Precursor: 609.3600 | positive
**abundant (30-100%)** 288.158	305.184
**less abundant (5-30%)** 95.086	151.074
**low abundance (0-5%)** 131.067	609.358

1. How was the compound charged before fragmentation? [2M+H]+
2. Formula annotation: C15H23F3N2O
3. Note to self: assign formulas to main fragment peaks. 151.074 C7H10F3+, 131.067 C7H9F2+, 95.086 C7H11+
4. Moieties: amide; primary amine; trifluoromethyl
5. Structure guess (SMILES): NC1CC2CC(C(=O)NCC3(C(F)(F)F)CCCC3)CC12
6. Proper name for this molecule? 6-amino-N-{[1-(trifluoromethyl)cyclopentyl]methyl}bicyclo[3.2.0]heptane-3-carboxamide
7. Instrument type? Bruker timsTOF Pro 2
8. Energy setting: 20/40/60 eV combined
9. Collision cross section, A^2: 242.9
